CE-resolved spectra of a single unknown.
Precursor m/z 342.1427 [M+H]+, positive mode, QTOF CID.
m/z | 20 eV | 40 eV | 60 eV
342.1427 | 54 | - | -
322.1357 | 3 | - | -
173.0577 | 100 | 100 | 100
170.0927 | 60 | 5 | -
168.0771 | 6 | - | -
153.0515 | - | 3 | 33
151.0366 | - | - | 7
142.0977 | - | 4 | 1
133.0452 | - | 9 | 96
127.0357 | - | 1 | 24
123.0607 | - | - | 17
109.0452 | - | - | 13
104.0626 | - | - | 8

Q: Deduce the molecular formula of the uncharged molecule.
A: C16H18F3N3O2
Q: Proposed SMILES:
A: Cc1cc(C(F)(F)F)ccc1CN1CCN2C(=O)C(=O)NCC2C1
Q: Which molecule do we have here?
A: 8-{[2-methyl-4-(trifluoromethyl)phenyl]methyl}-octahydro-1H-[1,4]diazino[1,2-a]pyrazine-3,4-dione
